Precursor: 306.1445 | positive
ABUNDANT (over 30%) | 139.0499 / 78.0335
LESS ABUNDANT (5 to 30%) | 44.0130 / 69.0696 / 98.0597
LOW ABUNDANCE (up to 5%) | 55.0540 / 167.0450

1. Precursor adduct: [M+H]+
2. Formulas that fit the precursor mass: C12H23ClF3NO2 (+0.9 ppm), C15H19N3O4 (-1.1 ppm), C11H23F3NO3P (+1.5 ppm), C10H19F4N3O3 (+3.2 ppm), C8H16F5N7 (-5.0 ppm); 14 CHNOPSFCl formulas within 5 ppm
3. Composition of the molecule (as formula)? C15H19N3O4
4. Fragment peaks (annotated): 78.0335 C5H4N+; 69.0696 C5H9+; 44.0130 CH2NO+
5. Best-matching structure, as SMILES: NC(=O)c1ccc(C(=O)N2CCC(CCC(=O)O)CC2)nc1
6. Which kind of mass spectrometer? Orbitrap ID-X
7. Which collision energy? 60% (normalized)
